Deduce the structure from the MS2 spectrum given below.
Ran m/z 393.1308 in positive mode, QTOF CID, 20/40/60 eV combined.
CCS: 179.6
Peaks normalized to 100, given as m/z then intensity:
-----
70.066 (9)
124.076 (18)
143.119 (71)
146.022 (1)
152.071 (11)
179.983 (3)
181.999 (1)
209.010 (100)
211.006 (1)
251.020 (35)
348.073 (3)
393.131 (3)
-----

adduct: [M+H]+
formula: C16H20ClF3N4O2
smiles: C1CCC(C(=O)N(C)C)N1C(=O)CCNc1ncc(C(F)(F)F)cc1Cl
name: 1-(3-{[3-chloro-5-(trifluoromethyl)pyridin-2-yl]amino}propanoyl)-N,N-dimethylpyrrolidine-2-carboxamide
